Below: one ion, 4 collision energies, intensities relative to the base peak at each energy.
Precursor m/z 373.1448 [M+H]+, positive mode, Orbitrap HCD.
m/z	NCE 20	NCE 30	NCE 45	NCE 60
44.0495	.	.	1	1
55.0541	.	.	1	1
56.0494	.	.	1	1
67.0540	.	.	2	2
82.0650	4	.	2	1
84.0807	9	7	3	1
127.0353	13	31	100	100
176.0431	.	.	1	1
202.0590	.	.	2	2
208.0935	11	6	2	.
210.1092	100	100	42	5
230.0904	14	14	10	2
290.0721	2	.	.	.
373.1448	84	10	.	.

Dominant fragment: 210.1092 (C12H14F2N+) at low energy, 127.0353 (C7H5F2+) at high energy.
Formula:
C17H17F5N4
Best-matching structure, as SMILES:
Fc1ccc(CN2CCC(Nc3ccc(C(F)(F)F)nn3)CC2)cc1F
